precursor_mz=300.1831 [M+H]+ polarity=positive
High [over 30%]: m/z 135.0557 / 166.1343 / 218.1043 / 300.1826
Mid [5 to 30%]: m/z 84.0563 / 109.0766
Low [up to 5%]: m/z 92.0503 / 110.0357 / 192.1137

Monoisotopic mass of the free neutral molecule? 299.1746. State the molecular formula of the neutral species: C16H21N5O. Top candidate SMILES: O=C(NCc1ccncc1)Nc1ccnn1C1CCCCC1. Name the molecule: 3-(1-cyclohexyl-1H-pyrazol-5-yl)-1-[(pyridin-4-yl)methyl]urea. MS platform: Bruker timsTOF Pro 2. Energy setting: 20 eV.
